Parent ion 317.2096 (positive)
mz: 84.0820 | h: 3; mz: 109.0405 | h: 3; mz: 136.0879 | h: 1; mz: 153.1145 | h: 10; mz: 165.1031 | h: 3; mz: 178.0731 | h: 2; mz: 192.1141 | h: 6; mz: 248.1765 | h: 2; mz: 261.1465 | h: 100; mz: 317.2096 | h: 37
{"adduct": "[M+H]+", "candidate_formulas": "C16H24N6O (+3.7 ppm), C20H28O3 (-4.8 ppm), C13H28N6OS (-7.0 ppm), C17H29FO4 (-8.4 ppm); 16 CHNOPSFCl formulas within 10 ppm", "formula": "C16H24N6O", "fragments": "261.1465 C12H17N6O+; 192.1141 C10H14N3O+; 165.1031 C9H13N2O+; 153.1145 C7H13N4+; 84.0820 C5H10N+", "neutral_losses": "C4H8 (butene) to 261.1465", "smiles": "Cc1cc(C(=O)N2CCCCC2c2nc[nH]n2)nn1C(C)(C)C", "instrument": "Bruker timsTOF Pro 2", "collision_energy": "20 eV", "ccs": "178.2"}
